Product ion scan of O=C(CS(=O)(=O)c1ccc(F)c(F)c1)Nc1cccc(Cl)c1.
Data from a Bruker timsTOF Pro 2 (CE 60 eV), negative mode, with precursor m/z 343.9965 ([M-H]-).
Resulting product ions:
mass_to_charge: [216.9764,153.0155,129.0161,127.0367,126.0118,113.0037,109.0096,107.0304,89.0037,78.9860,63.9627]
h: [0.06,0.14,1.00,0.05,0.03,0.05,0.03,0.08,0.12,0.42,0.24]
CCS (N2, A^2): 171.0
